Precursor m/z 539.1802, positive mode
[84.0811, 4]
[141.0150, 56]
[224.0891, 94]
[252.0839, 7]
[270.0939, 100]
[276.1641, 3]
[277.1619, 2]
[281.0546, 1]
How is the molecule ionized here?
[2M+H]+
Molecular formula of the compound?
C13H13F2NO3
Structure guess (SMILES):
O=C(O)C1CCCCN1C(=O)c1cc(F)ccc1F
Instrument:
Bruker timsTOF Pro 2
Energy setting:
stepped 20/40/60 eV
Collision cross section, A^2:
214.9
